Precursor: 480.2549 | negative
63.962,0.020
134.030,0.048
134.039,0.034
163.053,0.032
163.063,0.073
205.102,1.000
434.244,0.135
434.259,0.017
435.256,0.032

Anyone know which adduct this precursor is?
[M+HCOO]-
MONOISOTOPIC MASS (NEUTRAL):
435.2556
Formula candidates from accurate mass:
C23H37N3O3S (+2.6 ppm), C15H33N9O6 (+3.0 ppm), C21H39F2N3S2 (+3.1 ppm), C20H38F5NOS (-6.3 ppm), C14H36F2N7O4P (+7.5 ppm); 63 CHNOPSFCl formulas within 10 ppm
Assigned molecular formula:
C23H37N3O3S
Structure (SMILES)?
CCCS(=O)(=O)N1CCC(NC(=O)NCC2(c3ccccc3C)CCCCC2)CC1
Which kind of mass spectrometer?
Bruker timsTOF Pro 2
Energy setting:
40 eV
Collision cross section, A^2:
215.9
